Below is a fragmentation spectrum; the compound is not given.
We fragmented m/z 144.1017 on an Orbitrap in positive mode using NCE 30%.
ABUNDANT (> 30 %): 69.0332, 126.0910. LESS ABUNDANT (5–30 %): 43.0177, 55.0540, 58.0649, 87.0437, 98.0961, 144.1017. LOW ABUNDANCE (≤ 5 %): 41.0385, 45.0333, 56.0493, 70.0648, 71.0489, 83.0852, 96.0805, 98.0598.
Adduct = [M+H]+
Neutral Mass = 143.0946
Neutral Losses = H2O (water) to 126.0910
Formula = C7H13NO2
Rdbe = 2
Smiles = CCC1NCCC1C(=O)O
